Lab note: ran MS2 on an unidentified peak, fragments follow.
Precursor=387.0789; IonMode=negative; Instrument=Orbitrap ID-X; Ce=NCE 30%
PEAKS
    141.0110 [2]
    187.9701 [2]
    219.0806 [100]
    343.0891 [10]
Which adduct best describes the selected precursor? [M-H]-
Neutral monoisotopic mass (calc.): 388.0860
Which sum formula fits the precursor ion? C16H20ClN2O5S-
Major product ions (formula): 343.0891 C15H20ClN2O3S-; 219.0806 C8H15N2O3S-
m/z 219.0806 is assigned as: C8H15N2O3S-
Neutral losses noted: CO2 (carbon dioxide) to 343.0891
Assigned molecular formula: C16H21ClN2O5S
Which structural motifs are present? carboxylic acid, tertiary amine, sulfonamide, benzene ring, morpholine, aryl chloride
Structure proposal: Cc1c(Cl)cc(C(=O)O)cc1S(=O)(=O)NCC1(N2CCOCC2)CC1
